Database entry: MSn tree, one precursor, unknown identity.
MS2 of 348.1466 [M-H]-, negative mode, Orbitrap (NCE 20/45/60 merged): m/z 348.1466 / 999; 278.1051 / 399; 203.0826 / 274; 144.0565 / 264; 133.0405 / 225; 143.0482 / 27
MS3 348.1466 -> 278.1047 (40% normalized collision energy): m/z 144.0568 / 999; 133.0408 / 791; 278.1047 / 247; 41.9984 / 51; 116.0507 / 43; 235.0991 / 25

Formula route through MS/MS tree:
C19H18N5O2- -(C4H6O)-> C15H12N5O-
1. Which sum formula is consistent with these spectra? C19H19N5O2
2. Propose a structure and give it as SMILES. CC(C)C(=O)Nc1cccc(NC(=O)c2cccc(-c3ncn[nH]3)c2)c1
